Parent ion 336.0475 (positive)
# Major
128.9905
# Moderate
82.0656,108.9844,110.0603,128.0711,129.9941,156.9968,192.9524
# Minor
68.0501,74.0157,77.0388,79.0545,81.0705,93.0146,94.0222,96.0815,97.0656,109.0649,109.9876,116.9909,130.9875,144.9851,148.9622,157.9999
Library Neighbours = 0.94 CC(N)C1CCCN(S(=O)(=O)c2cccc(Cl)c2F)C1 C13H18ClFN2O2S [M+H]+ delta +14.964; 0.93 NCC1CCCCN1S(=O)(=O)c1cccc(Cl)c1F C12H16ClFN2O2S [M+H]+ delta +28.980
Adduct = [M+H]+
Candidate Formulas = C13H15ClFNO4S (+2.4 ppm), C19H10FNO2S (-4.2 ppm), C14H8ClF2N5O (+5.0 ppm), C14H6ClN9 (-9.7 ppm); 95 CHNOPSFCl formulas within 10 ppm
Formula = C13H15ClFNO4S
Fragments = 192.9524 C6H3ClFO2S+; 128.9905 C6H3ClF+; 128.0711 C6H10NO2+; 108.9844 C6H2Cl+; 82.0656 C5H8N+
Smiles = CC1CCC(C(=O)O)CN1S(=O)(=O)c1cccc(Cl)c1F
Instrument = Bruker timsTOF Pro 2
Collision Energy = 60 eV
Ccs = 163.4
